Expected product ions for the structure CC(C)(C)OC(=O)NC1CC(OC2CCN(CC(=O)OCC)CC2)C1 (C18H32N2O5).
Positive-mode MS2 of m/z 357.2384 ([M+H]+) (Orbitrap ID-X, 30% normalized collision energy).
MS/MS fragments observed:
# above 30% of base peak
301.176 [C14H25N2O5+],170.118 [C9H16NO2+]
# 5-30%
357.238 [C18H33N2O5+],116.071 [C5H10NO2+],142.086 [C7H12NO2+],257.186 [C13H25N2O3+]
# below 5%
114.055 [C5H8NO2+],188.128 [C9H18NO3+]
